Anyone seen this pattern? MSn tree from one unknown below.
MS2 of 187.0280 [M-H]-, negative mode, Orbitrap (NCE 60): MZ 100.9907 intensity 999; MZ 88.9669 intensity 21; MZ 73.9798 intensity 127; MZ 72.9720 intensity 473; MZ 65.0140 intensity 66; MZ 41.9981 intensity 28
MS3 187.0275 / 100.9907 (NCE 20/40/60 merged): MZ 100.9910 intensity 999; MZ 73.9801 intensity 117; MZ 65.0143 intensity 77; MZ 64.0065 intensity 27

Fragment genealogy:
C7H8ClN2O2-, minus C4H6O2 gives C3H2ClN2-
FORMULA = C7H9ClN2O2
SMILES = CC(C)n1ncc(Cl)c1C(=O)O
